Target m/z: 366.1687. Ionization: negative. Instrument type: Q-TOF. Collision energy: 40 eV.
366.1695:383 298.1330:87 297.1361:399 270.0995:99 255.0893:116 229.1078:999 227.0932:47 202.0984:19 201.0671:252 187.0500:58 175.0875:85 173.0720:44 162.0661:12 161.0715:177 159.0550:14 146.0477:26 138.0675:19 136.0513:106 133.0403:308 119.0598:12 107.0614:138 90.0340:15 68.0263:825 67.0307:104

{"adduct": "[M-H]-", "neutral_mass": "367.1757", "formula": "C18H21N7O2", "fragments": "297.1361 C16H17N4O2-; 201.0671 C11H9N2O2-; 161.0715 C9H9N2O-; 133.0403 C7H5N2O-; 68.0263 C2H2N3-", "smiles": "CC(C(=O)Nc1cccc(NC(=O)CCCn2cncn2)c1)n1cccn1", "name": "N-{3-[2-(1H-pyrazol-1-yl)propanamido]phenyl}-4-(1H-1,2,4-triazol-1-yl)butanamide"}
